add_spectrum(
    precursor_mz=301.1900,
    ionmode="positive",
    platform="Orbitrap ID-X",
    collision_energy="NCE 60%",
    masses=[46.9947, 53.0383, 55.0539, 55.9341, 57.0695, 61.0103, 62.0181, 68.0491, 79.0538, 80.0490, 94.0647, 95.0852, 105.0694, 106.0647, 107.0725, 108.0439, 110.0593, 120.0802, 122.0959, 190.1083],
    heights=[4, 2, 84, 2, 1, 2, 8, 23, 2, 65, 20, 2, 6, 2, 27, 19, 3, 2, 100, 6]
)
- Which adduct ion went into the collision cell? [M+H]+
- Molecular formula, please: C18H24N2O2
- Structure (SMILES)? CC(C)C(C(=O)Nc1ccc(OC(C)C)cc1)n1cccc1
